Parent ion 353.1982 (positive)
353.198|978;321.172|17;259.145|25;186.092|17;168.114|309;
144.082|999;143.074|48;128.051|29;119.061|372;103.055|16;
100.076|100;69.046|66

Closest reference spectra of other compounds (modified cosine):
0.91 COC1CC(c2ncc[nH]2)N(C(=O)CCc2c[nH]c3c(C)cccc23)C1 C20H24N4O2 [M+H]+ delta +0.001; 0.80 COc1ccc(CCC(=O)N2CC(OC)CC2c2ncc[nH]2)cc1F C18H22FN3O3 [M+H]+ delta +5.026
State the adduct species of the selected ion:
[M+H]+
What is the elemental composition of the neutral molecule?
C20H24N4O2
Structure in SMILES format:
COC1CC(c2ncc[nH]2)N(C(=O)CCc2cn(C)c3ccccc23)C1
Instrument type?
Bruker timsTOF Pro 2
Energy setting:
stepped 20/40/60 eV
CCS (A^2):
177.6
